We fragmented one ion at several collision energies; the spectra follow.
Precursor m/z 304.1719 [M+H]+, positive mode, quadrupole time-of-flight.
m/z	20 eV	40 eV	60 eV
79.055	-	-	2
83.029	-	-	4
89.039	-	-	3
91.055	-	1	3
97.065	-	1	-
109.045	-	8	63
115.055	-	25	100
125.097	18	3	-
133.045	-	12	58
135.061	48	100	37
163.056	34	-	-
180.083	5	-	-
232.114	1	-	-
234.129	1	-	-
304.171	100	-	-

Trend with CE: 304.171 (C18H23FNO2+) dominant early, 115.055 (C9H7+) dominant late.
Question: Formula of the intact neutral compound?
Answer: C18H22FNO2
Question: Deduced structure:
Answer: CC1(C)C(NC(=O)C2(c3cccc(F)c3)CC2)C2CCOC21
